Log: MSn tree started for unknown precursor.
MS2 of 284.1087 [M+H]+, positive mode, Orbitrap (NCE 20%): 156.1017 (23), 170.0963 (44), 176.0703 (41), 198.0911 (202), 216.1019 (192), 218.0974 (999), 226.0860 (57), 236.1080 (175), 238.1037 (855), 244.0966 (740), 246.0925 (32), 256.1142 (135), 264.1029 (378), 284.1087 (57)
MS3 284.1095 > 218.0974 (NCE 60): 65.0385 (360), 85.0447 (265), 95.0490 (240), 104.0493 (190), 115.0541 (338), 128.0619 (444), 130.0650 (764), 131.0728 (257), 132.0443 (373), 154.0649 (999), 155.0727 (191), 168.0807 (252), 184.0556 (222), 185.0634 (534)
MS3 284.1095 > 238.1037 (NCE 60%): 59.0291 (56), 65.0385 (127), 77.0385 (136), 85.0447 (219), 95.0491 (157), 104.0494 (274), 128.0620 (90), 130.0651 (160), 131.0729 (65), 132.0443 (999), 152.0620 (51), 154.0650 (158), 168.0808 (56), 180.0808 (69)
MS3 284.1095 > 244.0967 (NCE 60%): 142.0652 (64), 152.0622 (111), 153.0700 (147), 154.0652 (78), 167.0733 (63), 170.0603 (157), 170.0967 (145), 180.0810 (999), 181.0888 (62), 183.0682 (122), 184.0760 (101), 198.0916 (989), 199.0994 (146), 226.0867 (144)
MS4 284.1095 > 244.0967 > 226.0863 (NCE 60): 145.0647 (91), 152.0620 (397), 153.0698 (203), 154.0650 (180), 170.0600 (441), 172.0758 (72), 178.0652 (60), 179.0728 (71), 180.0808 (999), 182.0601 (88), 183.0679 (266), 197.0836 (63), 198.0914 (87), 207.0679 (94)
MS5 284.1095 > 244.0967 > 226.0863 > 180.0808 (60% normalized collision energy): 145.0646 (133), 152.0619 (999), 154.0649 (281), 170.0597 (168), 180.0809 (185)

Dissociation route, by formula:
C14H16F2NO3+ -(CH3FO2)-> C13H13FNO+
C14H16F2NO3+ -(CH2O2)-> C13H14F2NO+
C14H16F2NO3+ -(F2H2)-> C14H14NO3+ -(H2O)-> C14H12NO2+ -(CH2O2)-> C13H10N+
Formula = C14H15F2NO3
Smiles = CC(F)(F)C1(C(=O)Nc2cccc(CC(=O)O)c2)CC1
